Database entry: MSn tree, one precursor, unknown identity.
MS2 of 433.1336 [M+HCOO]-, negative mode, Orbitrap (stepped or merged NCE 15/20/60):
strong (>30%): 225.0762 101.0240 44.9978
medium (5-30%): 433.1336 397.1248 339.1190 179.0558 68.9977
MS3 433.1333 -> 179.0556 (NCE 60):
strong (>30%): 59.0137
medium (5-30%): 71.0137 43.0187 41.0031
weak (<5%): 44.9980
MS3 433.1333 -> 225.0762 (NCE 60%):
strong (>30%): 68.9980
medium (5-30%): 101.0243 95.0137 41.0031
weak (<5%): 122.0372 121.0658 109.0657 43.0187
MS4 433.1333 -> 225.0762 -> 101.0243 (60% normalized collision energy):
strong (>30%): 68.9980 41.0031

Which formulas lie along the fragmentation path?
C18H25O12- -(C12H14O6)-> C6H11O6-
C18H25O12- -(C7H12O7)-> C11H13O5- -(C7H8O2)-> C4H5O3-
FORMULA: C17H24O10
NP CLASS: Terpenoids / Monoterpenoids / Iridoids monoterpenoids
SMILES: COC(=O)C1=COC(OC2OC(CO)C(O)C(O)C2O)C2C(C)CC(=O)C12
NAME: Verbenalin
